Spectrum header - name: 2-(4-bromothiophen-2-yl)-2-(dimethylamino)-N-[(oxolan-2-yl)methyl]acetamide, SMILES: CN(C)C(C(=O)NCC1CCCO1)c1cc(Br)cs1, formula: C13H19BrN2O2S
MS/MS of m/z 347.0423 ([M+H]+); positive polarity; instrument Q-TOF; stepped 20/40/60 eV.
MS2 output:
> 30 %:
174.9216 [C5H4BrS+]	301.9849 [C11H13BrNO2S+]
5–30 %:
83.0498 [C5H7O+]	100.0762 [C5H10NO+]	217.9638 [C7H9BrNS+]	347.0431 [C13H20BrN2O2S+]
≤ 5 %:
72.0450 [C3H6NO+]	96.0032	219.9431 [C6H7BrNOS+]	256.9635 [C10H10BrOS+]
Ion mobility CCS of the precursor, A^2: 171.0
